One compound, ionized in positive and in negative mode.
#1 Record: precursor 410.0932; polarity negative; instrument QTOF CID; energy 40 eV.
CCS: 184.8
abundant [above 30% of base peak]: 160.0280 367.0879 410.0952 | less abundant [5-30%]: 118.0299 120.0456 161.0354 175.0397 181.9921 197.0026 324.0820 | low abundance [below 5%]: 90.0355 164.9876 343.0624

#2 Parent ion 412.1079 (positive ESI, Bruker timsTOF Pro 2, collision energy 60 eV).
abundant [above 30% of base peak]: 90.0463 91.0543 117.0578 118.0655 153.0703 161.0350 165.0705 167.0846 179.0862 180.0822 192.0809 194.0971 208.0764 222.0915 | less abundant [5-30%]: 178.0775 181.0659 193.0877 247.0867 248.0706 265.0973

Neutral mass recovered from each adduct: 411.1005 from 410.0932 as [M-H]-, 411.1006 from 412.1079 as [M+H]+.
{"formula": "C19H17N5O4S", "fragments": "from the [M-H]- precursor, 197.0026 C7H5N2O3S-; 161.0354 C8H5N2O2-", "smiles": "O=c1[nH]c(=O)c2cc(S(=O)(=O)NCc3cccc(Cn4ccnc4)c3)ccc2[nH]1"}
